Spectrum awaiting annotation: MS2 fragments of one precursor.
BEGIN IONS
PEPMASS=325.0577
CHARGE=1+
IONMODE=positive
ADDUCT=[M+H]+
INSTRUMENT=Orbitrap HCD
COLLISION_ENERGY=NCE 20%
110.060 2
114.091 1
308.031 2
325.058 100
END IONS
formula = C16H12N4S2
smiles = c1(CNc2ncnc3scc(-c4cccs4)c23)ccccn1
